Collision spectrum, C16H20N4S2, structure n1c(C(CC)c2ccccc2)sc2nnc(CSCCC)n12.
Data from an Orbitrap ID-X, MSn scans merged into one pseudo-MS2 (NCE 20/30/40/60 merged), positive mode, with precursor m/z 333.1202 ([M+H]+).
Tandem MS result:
Mz: 56.9793; abundance: 22; ann: C2HS+
Mz: 65.0385; abundance: 5
Mz: 83.9901; abundance: 100
Mz: 91.0541; abundance: 18; ann: C7H7+
Mz: 119.0853; abundance: 6; ann: C9H11+
Mz: 232.0904; abundance: 6
Mz: 257.0855; abundance: 38; ann: C13H13N4S+
Mz: 333.1198; abundance: 38; ann: C16H21N4S2+
